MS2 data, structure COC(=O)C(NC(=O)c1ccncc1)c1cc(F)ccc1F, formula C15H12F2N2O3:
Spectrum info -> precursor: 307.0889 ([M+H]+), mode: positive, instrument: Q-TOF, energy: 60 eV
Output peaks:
>30%	79.043
5-30%	80.051 / 199.067 / 203.055 / 219.073
<5%	140.031 / 184.056 / 247.068
Ion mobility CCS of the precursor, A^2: 175.9
